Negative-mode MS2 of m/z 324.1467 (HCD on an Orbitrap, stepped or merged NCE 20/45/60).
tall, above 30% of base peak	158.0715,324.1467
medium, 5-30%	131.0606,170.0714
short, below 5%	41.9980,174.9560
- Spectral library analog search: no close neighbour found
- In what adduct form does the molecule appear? [M-H]-
- Which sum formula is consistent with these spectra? C17H19N5O2
- Identify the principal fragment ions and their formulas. 170.0714 C10H8N3-, 158.0715 C9H8N3-, 41.9980 CNO-
- Assigned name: N-(3-tert-butyl-1,2-oxazol-5-yl)-2-cyclopropylimidazo[1,2-b]pyridazine-6-carboxamide
- SMILES: CC(C)(C)c1cc(NC(=O)c2ccc3nc(C4CC4)cn3n2)on1
